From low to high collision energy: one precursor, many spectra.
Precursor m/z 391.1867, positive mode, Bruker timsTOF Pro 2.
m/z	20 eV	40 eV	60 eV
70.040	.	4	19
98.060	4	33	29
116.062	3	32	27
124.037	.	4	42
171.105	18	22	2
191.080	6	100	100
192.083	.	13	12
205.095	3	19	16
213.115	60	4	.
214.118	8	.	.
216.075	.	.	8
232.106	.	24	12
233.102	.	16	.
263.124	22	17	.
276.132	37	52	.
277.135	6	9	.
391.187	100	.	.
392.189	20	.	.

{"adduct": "[M+H]+", "fragments": "276.132 C12H17F3N3O+; 213.115 C9H14FN4O+; 116.062 C4H7FN3+; 98.060 C5H8NO+; 70.040 C2H4N3+", "formula": "C16H22F4N6O", "smiles": "Cc1nn(CC(F)(F)F)c(C)c1C1COCCN1Cc1ncnn1CCF"}
